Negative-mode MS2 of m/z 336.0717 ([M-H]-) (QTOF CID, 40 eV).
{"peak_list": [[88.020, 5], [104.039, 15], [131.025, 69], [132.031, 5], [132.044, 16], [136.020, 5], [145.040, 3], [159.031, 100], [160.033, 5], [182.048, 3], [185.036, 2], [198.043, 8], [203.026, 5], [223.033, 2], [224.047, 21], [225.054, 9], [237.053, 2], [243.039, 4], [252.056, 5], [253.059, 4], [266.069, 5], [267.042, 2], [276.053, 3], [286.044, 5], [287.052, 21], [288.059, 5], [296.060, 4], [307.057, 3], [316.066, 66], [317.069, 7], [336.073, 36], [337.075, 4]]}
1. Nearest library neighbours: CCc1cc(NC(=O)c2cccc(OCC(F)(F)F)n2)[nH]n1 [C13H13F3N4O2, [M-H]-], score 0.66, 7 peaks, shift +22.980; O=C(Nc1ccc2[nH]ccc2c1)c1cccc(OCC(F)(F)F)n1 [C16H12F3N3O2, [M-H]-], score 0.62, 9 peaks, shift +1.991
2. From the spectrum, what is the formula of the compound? C14H10F3N5O2
3. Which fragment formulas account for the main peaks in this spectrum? 316.066 C14H8F2N5O2-; 159.031 C7H3N4O-; 131.025 C7H3N2O-
4. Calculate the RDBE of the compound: 11
5. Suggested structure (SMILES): n1c(OCC(F)(F)F)cccc1C(=O)Nc1ccc2[nH]nnc2c1
